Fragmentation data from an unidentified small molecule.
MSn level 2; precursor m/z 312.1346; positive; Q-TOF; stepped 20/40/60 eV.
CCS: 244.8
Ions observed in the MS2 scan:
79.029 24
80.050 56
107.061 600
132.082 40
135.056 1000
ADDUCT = [M+H]+
FRAGMENTS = 135.056 C7H7N2O+, 107.061 C6H7N2+, 80.050 C5H6N+
FORMULA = C17H17N3O3
SMILES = O=C(O)C1c2ccccc2CCN1C(=O)CCc1ccncn1
